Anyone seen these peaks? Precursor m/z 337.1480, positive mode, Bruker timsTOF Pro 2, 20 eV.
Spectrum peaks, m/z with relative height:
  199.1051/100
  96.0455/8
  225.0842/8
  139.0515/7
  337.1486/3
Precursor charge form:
[M+H]+
Precursor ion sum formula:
C16H19F2N4O2+
Name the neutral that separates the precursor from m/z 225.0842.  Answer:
C5H8N2O
Proposed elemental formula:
C16H18F2N4O2
Sum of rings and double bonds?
9
Can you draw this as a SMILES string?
c1(CNC(=O)N2CCN(c3cc(F)ccc3F)CC2)ncoc1C
